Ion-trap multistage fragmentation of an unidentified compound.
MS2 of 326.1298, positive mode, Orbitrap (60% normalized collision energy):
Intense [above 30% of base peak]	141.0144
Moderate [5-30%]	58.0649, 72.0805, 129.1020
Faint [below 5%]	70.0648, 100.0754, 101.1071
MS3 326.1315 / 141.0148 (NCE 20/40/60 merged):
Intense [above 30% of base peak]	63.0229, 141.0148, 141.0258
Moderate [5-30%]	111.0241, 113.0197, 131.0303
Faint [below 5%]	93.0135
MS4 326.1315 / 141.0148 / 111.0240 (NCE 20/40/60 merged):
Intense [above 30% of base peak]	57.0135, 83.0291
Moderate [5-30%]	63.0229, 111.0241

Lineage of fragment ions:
C15H18F2N3O3+, minus C8H15N3O2 gives C7H3F2O+
1. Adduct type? [M+H]+
2. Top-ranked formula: C15H17F2N3O3
3. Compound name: N-[2-(3,4-dimethyl-5-oxopiperazin-1-yl)-2-oxoethyl]-2,4-difluorobenzamide
4. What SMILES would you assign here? O=C(NCC(=O)N1CC(=O)N(C)C(C)C1)c1ccc(F)cc1F
